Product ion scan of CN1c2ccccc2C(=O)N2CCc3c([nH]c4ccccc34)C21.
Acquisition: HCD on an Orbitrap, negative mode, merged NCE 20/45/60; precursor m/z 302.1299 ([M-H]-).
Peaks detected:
m/z, Abund, label
116.050, 4, C8H6N-
142.066, 28, C10H8N-
169.077, 100, C11H9N2-
302.129, 83, C19H16N3O-
